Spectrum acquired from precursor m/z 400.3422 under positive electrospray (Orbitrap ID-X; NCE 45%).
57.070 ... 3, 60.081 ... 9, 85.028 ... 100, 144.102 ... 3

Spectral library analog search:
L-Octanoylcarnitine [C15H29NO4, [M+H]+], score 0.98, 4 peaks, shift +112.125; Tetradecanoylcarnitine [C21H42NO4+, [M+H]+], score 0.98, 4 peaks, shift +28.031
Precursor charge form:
[M]+
Neutral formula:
C23H46NO4+
Give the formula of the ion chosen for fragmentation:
C23H46NO4+
Assigned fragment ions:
85.028 C4H5O2+, 60.081 C3H10N+
What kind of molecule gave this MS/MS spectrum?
Fatty Acyls / Fatty acid esters
Top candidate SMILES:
CCCCCCCCCCCCCCCC(=O)OC(CC(=O)O)C[N+](C)(C)C
Chemical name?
Palmitoylcarnitine
